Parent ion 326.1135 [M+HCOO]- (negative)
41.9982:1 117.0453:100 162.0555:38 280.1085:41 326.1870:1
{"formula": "C16H15N3O2", "fragments": "280.1085 C16H14N3O2-, 162.0555 C9H8NO2-, 117.0453 C7H5N2-", "smiles": "N#Cc1ccc(NC(=O)NCC(O)c2ccccc2)cc1", "instrument": "Orbitrap ID-X", "collision_energy": "15% (normalized)"}
